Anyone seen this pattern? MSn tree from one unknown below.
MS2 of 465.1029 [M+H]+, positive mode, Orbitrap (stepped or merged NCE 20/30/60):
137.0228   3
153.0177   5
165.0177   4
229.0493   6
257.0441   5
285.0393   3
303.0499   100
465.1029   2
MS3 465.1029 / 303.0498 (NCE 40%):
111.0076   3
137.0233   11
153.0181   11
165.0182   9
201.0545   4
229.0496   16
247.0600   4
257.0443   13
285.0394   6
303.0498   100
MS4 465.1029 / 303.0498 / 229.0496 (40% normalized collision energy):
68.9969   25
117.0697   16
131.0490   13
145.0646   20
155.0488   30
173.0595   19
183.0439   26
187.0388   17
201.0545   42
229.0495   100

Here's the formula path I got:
C21H21O12+, minus C6H10O5 gives C15H11O7+
Identify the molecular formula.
C21H20O12
NP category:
Shikimates and Phenylpropanoids > Flavonoids > Flavonols
Compound:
Quercimeritrin
Structure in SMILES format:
O=c1c(O)c(-c2ccc(O)c(O)c2)oc2cc(OC3OC(CO)C(O)C(O)C3O)cc(O)c12
